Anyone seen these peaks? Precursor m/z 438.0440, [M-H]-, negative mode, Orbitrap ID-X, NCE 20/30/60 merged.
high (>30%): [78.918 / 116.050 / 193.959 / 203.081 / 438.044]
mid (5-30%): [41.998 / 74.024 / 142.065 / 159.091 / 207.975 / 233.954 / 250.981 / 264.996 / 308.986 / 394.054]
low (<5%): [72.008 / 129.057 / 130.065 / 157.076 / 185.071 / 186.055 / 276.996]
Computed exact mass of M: 439.0532
Precursor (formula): C21H17BrN3O3-
m/z 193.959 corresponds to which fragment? C8H5BrN-
What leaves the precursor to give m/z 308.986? C9H7N
Suggest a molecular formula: C21H18BrN3O3
Unsaturation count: 14
Superclass/class: Carboxylic acids and derivatives
Detected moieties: carboxylic acid, amide, benzene ring, indole, aryl bromide
Structure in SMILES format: O=C(Cn1ccc2c(Br)cccc21)NC(Cc1c[nH]c2ccccc12)C(=O)O
